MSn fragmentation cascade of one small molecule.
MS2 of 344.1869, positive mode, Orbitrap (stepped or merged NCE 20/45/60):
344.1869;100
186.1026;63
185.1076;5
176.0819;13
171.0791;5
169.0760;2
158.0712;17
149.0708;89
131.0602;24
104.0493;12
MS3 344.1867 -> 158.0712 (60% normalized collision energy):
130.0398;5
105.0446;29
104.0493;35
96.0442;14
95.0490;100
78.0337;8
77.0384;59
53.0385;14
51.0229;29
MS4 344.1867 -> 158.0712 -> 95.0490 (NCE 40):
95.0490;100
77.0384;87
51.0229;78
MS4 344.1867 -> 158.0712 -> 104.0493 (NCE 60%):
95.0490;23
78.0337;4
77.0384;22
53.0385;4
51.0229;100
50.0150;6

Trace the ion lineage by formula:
C21H22N5+ -(C12H14N2)-> C9H8N3+ -(C2H2N2)-> C7H6N+
Q: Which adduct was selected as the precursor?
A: [M+H]+
Q: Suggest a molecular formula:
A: C21H21N5
Q: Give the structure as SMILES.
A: Cc1cc(C)c(C#N)c(N2CC(n3c(C4CC4)nc4ccccc43)C2)n1
